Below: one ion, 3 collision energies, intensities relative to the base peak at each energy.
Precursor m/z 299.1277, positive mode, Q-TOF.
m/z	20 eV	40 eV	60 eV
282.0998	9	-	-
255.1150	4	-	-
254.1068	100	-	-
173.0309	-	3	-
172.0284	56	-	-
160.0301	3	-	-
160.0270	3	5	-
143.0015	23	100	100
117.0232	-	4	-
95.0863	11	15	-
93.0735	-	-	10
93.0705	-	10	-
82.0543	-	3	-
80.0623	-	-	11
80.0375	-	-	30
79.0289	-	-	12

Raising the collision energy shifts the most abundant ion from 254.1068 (C12H17ClN3O+) to 143.0015 (C5H4ClN2O+).
Which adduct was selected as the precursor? [M+H]+. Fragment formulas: 254.1068 C12H17ClN3O+; 172.0284 C6H7ClN3O+; 143.0015 C5H4ClN2O+; 95.0863 C7H11+; 80.0623 C6H8+; 80.0375 C4H4N2+; 79.0289 C4H3N2+. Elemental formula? C13H19ClN4O2. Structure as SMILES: Cn1ncc(Cl)c1C(=O)NCC1CCC(C(N)=O)CC1.
